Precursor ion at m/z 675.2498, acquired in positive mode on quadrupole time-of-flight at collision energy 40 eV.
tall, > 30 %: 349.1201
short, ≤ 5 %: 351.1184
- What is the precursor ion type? [2M+Na]+
- Deduce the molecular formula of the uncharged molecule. C15H22N2O4S
- Ion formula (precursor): C30H44N4NaO8S2+
